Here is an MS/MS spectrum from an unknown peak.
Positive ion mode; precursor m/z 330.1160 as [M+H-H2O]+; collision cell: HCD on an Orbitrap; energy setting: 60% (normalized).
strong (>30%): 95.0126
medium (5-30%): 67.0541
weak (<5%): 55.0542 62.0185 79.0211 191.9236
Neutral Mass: 347.1191
Precursor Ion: C18H20NO3S+
Fragments: 95.0126 C5H3O2+, 67.0541 C5H7+, 55.0542 C4H7+
Formula: C18H21NO4S
Rdbe: 9
Groups: carboxylic acid; amide; furan; thiophene
Smiles: CC(C)(C)C1CCc2c(sc(NC(=O)c3ccco3)c2C(=O)O)C1
Name: CaCCinh-A01
